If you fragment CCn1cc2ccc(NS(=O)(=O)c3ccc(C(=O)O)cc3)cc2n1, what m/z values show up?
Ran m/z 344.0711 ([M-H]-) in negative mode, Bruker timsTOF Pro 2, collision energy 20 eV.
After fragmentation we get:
139.9935 (3), 141.0018 (26, C6H5O2S-), 207.0801 (2), 236.1199 (14), 251.0699 (3), 253.0963 (2), 272.0497 (13, C13H10N3O2S-), 280.1092 (46), 344.0714 (100, C16H14N3O4S-)
